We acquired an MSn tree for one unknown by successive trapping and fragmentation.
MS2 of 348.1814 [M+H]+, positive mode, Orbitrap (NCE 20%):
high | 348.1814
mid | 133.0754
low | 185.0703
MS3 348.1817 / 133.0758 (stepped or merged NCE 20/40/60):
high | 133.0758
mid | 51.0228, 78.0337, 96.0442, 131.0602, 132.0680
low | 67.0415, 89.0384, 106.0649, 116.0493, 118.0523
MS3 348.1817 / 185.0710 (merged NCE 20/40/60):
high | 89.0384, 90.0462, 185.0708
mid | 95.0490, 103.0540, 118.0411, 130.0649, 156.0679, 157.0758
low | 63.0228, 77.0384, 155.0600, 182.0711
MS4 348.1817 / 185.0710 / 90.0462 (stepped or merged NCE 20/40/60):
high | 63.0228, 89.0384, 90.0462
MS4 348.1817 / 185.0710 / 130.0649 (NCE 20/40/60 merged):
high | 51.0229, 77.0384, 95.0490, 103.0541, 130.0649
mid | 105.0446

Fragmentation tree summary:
C20H22N5O+, minus C12H13N3O gives C8H9N2+
C20H22N5O+, minus C9H13N3 gives C11H9N2O+, minus C4H3N2O gives C7H6+
C20H22N5O+, minus C9H13N3 gives C11H9N2O+, minus C2HNO gives C9H8N+
{"formula": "C20H21N5O", "smiles": "n1ccccc1N1CC(N(C)C(=O)c2ccc(Cn3ccnc3)cc2)C1"}
